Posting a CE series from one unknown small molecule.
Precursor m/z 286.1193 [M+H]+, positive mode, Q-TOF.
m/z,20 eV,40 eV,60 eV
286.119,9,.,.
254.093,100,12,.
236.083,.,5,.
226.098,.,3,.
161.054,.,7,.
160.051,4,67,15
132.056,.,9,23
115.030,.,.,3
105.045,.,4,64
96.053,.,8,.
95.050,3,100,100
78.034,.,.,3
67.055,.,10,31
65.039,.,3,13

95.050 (C6H7O+) becomes the base peak at high energy, while 254.093 (C14H12N3O2+) holds that role at low energy.
1. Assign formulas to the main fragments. 254.093 C14H12N3O2+; 160.051 C8H6N3O+; 132.056 C7H6N3+; 95.050 C6H7O+; 67.055 C5H7+; 65.039 C5H5+
2. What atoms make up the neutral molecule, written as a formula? C15H15N3O3
3. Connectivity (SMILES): COC(=O)c1cccc2[nH]c(NC(=O)C3=CCCC3)nc12
